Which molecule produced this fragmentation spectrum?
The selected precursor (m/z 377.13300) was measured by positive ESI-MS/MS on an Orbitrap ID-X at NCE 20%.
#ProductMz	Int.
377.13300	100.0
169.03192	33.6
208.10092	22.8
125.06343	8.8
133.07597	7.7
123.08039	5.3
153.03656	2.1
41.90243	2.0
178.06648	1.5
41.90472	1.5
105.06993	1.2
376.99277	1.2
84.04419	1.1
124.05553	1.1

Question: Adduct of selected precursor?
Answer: [M+H]+
Question: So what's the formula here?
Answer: C19H21FN2O3S
Question: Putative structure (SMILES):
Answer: Cc1ccc(S(=O)(=O)NCC2CC(=O)N(c3ccc(F)cc3)C2)cc1C
